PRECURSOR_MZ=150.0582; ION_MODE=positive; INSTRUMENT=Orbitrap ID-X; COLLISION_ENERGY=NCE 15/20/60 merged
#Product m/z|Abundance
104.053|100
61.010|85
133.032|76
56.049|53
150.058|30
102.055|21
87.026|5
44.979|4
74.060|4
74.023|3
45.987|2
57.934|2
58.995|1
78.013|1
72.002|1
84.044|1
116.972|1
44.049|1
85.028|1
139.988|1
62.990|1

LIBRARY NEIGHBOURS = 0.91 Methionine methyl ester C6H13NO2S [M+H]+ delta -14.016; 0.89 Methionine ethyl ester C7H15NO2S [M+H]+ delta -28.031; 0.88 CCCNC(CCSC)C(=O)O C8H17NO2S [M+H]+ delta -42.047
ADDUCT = [M+H]+
NEUTRAL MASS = 149.0510
CANDIDATE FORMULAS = C5H11NO2S (-0.8 ppm), C3H5F2N5 (-2.5 ppm)
FORMULA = C5H11NO2S
PRECURSOR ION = C5H12NO2S+
NEUTRAL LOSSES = H3N (ammonia) to 133.032; CH2O2 (formic acid (or H2O + CO)) to 104.053; CH4S (methanethiol) to 102.055
NP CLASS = Amino acids and Peptides / Small peptides / Aminoacids
SMILES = CSCCC(N)C(=O)O
NAME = methionine
REPORTED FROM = Caenorhabditis elegans, Homo sapiens, Escherichia coli, Saccharomyces cerevisiae and 18 more
